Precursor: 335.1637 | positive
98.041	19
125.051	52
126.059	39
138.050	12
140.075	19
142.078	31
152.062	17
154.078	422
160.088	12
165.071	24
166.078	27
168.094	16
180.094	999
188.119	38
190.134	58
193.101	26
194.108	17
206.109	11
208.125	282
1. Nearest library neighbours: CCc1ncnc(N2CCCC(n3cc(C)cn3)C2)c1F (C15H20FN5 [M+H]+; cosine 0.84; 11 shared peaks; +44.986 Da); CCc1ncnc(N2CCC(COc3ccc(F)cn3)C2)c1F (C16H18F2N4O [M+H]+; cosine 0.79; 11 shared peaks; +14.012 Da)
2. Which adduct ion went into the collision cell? [M+H]+
3. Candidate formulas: C15H19FN6O2 (+3.2 ppm), C20H21F3O (+5.9 ppm), C16H24F2O5 (-8.2 ppm), C14H27ClN4OS (-8.9 ppm); 48 CHNOPSFCl formulas within 10 ppm
4. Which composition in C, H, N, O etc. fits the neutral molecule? C15H19FN6O2
5. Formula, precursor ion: C15H20FN6O2+
6. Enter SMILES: CCc1ncnc(N2CCCC(n3cc(C(=O)OC)nn3)C2)c1F
7. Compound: methyl 1-[1-(6-ethyl-5-fluoropyrimidin-4-yl)piperidin-3-yl]-1H-1,2,3-triazole-4-carboxylate
8. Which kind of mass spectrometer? Bruker timsTOF Pro 2
9. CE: 40 eV
10. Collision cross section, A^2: 171.9
